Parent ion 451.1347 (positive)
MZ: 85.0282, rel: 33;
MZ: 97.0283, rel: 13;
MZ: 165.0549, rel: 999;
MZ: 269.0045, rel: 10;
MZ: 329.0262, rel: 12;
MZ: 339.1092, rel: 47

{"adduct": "[M+H]+", "candidate_formulas": "C20H22N2O10 (0.0 ppm), C17H14F4N10O (-3.1 ppm), C19H18ClF3N8 (-4.6 ppm), C17H27F4O5PS (+4.7 ppm); 149 CHNOPSFCl formulas within 5 ppm", "formula": "C20H22N2O10", "np_class": "Carbohydrates / Nucleosides", "name": "kipukasin B", "smiles": "COc1cc(O)cc(C)c1C(=O)OC1C(CO)OC(n2ccc(=O)[nH]c2=O)C1OC(C)=O", "instrument": "Orbitrap ID-X", "collision_energy": "NCE 30"}
